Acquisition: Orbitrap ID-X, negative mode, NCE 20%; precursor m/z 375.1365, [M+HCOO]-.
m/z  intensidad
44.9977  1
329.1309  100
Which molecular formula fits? C18H19FN2O3
Unsaturation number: 10
Predicted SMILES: O=C(Nc1ccc(=O)n(Cc2cccc(F)c2)c1)C1CCCOC1
